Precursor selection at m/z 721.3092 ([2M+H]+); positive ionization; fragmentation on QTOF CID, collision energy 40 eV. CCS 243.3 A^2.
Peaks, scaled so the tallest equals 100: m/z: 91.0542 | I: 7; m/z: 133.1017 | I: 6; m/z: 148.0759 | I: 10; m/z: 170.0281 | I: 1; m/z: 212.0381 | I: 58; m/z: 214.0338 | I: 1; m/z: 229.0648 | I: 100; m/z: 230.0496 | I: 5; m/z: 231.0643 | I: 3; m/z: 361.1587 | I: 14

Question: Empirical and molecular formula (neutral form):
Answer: C19H24N2O3S
Question: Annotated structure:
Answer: CC(=O)Nc1cc(S(=O)(=O)NC(C)CCc2ccccc2)ccc1C
